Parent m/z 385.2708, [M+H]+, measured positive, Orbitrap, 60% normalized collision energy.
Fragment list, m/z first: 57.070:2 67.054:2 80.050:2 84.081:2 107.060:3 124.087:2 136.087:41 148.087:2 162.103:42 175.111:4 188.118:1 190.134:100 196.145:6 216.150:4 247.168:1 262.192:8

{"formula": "C21H32N6O", "groups": "methoxy, piperidine, pyrimidine", "smiles": "CCc1cc(N2CCCC(Nc3cc(COC)nc(C(C)(C)C)n3)C2)ncn1", "name": "2-tert-butyl-N-[1-(6-ethylpyrimidin-4-yl)piperidin-3-yl]-6-(methoxymethyl)pyrimidin-4-amine"}
